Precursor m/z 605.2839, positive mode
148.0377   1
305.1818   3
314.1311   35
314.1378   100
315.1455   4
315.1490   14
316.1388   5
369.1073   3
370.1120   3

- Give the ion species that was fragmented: [2M+Na]+
- Which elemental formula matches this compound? C16H21NO4
- Functional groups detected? carboxylic acid; amide; benzene ring
- Molecular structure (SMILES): CC(C)OC1(C)CC1NC(=O)Cc1ccc(C(=O)O)cc1
- Assigned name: rac-4-({[(1R,2S)-2-methyl-2-(propan-2-yloxy)cyclopropyl]carbamoyl}methyl)benzoic acid
- Instrument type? Bruker timsTOF Pro 2
- Which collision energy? 20 eV
- Collision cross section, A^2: 238.7
